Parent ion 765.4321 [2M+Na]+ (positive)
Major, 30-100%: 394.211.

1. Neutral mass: 371.2209
2. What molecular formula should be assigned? C21H29N3O3
3. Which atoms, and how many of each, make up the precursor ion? C42H58N6NaO6+
4. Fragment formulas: 394.211 C21H29N3NaO3+
5. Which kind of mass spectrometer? Bruker timsTOF Pro 2
6. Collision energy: 40 eV
7. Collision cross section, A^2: 281.9
